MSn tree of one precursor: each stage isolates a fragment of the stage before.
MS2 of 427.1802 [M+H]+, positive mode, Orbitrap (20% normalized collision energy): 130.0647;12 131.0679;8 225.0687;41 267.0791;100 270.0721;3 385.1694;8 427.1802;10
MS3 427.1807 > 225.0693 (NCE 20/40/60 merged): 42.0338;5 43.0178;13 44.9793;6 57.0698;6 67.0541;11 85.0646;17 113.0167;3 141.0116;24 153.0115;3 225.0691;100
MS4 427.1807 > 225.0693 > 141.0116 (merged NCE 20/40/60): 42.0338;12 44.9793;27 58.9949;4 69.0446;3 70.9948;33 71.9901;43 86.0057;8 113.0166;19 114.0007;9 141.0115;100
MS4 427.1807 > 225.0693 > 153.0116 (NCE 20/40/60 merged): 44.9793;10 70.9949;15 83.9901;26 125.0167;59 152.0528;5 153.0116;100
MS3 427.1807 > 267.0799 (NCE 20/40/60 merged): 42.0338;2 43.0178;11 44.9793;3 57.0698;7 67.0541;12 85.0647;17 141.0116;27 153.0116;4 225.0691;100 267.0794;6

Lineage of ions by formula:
C22H27N4O3S+ -(C12H14N2O)-> C10H13N2O2S+ -(C5H8O)-> C5H5N2OS+
C22H27N4O3S+ -(C12H14N2O)-> C10H13N2O2S+ -(C4H8O)-> C6H5N2OS+
C22H27N4O3S+ -(C10H12N2)-> C12H15N2O3S+
- Composition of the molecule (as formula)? C22H26N4O3S
- Structural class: Organoheterocyclic compounds > Indoles and derivatives > Indoles
- What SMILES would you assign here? C(C1CCCO1)N(C(C)=O)c1nc(C)c(C(=O)NCCc2c[nH]c3ccccc23)s1
